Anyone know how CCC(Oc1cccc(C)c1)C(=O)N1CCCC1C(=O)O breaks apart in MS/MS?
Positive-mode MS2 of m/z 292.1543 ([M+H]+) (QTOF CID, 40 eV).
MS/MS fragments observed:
70.0665 (113) (C4H8N+)
77.0397 (29) (C6H5+)
91.0554 (542) (C7H7+)
93.0708 (75) (C7H9+)
107.0501 (80) (C7H7O+)
109.0658 (84) (C7H9O+)
114.0557 (99) (C5H8NO2+)
116.0706 (106) (C5H10NO2+)
121.0657 (999) (C8H9O+)
124.0766 (34) (C7H10NO+)
149.0969 (395) (C10H13O+)
Collision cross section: 168.9
